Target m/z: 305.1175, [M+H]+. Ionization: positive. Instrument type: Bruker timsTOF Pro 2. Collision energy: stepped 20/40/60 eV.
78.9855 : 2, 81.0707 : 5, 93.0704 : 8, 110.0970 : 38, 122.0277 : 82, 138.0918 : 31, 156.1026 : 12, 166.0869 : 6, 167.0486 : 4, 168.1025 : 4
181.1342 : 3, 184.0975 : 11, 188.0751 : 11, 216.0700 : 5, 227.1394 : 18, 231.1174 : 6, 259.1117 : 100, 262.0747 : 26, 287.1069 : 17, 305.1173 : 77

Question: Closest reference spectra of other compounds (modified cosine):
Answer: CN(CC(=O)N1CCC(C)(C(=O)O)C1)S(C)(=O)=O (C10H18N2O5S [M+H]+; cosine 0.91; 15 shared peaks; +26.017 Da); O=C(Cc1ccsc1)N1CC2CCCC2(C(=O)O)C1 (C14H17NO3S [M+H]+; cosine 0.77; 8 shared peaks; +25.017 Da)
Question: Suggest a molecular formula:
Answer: C12H20N2O5S
Question: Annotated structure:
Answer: C1CC2CN(C(=O)CN(C)S(C)(=O)=O)CC2(C(=O)O)C1
